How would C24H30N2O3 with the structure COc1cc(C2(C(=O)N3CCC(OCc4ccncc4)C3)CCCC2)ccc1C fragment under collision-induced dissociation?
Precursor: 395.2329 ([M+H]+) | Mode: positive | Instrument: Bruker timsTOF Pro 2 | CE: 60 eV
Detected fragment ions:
m/z  height
135.081  100
105.070  8
189.128  7
120.058  4
148.089  3
103.055  3
91.055  3
CCS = 189.8
